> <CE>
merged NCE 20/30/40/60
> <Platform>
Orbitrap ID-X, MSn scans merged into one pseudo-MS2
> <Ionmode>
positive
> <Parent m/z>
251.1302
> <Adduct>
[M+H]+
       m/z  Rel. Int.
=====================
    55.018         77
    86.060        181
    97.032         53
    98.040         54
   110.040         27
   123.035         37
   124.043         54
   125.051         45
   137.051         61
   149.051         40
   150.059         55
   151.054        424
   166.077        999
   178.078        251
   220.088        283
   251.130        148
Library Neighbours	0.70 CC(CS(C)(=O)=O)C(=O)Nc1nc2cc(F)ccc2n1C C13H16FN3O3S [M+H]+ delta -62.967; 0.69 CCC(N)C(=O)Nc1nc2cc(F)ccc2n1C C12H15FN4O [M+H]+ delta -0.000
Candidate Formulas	C12H15FN4O (-0.3 ppm), C12H23FS2 (+1.6 ppm), C14H19ClN2 (-3.0 ppm), C9H16F2N4O2 (-4.8 ppm), C7H15F5N4 (+4.9 ppm); 7 CHNOPSFCl formulas within 5 ppm
Formula	C12H15FN4O
Neutral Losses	CH5N (methylamine) to 220.088
Rdbe	7
Groups	amide, benzene ring, imidazole, aryl fluoride
Smiles	Fc1ccc2nc(NCCC(=O)NC)n(C)c2c1
Name	3-[(6-fluoro-1-methyl-1H-1,3-benzodiazol-2-yl)amino]-N-methylpropanamide
